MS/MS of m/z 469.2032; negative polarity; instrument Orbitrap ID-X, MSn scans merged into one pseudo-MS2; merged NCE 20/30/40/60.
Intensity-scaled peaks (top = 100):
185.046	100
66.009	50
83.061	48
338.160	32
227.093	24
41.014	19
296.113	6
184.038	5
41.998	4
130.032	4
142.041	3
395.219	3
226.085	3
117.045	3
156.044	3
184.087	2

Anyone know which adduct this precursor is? [M-H]-
Which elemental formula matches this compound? C23H30N6O3S
Assign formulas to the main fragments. 41.998 CNO-
Molecular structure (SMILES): CCCn1c(=O)c2ccc(C(=O)NC3CCCC3)cc2n2c(SCC(=O)NC(C)C)nnc12
